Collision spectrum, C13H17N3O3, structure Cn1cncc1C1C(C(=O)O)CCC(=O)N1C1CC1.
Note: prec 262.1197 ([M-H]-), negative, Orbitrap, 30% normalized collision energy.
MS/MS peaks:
major, > 30 %:
218.129 [C12H16N3O-] 135.092 [C8H11N2-] 119.061 [C7H7N2-]
moderate, 5–30 %:
262.119 [C13H16N3O3-] 161.071 [C9H9N2O-] 123.056 [C6H7N2O-] 81.045 [C4H5N2-] 67.030 [C3H3N2-] 57.034 [C3H5O-]
minor, ≤ 5 %:
160.076 152.071 [C8H10NO2-] 149.072 [C8H9N2O-] 121.076 [C7H9N2-] 107.061 [C6H7N2-] 82.029 [C4H4NO-] 80.037 [C4H4N2-] 69.034 [C4H5O-] 67.018 [C4H3O-] 41.003 [C2HO-]
